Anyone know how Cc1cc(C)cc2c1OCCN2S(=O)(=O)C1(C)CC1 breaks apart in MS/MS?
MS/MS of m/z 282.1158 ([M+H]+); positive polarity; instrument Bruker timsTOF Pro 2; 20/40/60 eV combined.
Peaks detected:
162.0922   1000 C10H12NO+, 134.0973   275 C9H12N+, 148.0764   194 C9H10NO+, 147.0685   124 C9H9NO+, 91.0547   98 C7H7+, 77.0390   87 C6H5+, 105.0706   84 C8H9+, 135.0813   83 C9H11O+, 120.0814   69 C8H10N+, 118.0655   68 C8H8N+, 121.0656   60 C8H9O+, 119.0733   51 C8H9N+
Ion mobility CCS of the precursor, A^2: 159.5
